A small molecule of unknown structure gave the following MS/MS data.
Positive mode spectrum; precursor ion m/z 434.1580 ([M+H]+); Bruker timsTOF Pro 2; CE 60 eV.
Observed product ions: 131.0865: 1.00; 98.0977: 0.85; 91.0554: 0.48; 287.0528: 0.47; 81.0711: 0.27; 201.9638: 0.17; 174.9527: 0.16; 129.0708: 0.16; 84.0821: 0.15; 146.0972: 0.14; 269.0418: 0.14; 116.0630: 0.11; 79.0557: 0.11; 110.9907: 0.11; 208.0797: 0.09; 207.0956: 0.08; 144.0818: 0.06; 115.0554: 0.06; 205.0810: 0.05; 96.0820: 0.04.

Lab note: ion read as [M+H]+, so M = 434.1580 - 1.0073 = 433.1507 Da.
Accurate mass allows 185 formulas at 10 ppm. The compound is C21H27N3O3S2 (+3.1 ppm, 10 rings plus double bonds).
Annotated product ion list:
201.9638 C6H4NO3S2+, loss of C15H24N2
174.9527 C5H3O3S2+, loss of C16H25N3
131.0865 C10H11+, loss of C11H17N3O3S2
129.0708 C10H9+, loss of C11H19N3O3S2
98.0977 C6H12N+, loss of C15H16N2O3S2
91.0554 C7H7+, loss of C14H21N3O3S2; benzyl/tropylium
81.0711 C6H9+, loss of C15H19N3O3S2
Q: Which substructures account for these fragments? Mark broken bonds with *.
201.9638 *CNC(=O)c1sccc1S(*)(=O)=O
174.9527 *C(=O)c1sccc1S(*)(=O)=O
131.0865 *Cc1ccccc1CC(*)C
129.0708 *Cc1ccccc1CC(*)C
Formula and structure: C21H27N3O3S2; CC1Cc2ccccc2CN1S(=O)(=O)c1ccsc1C(=O)NCC1CCCCN1
